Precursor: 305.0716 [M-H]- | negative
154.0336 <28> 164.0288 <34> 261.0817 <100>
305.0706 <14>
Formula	C13H14N4O3S
Neutral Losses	CO2 (carbon dioxide) to 261.0817
Smiles	Cn1cc(-c2ncc(C(=O)N3CCCC3C(=O)O)s2)cn1
Instrument	Bruker timsTOF Pro 2
Collision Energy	20 eV
Ccs	178.5
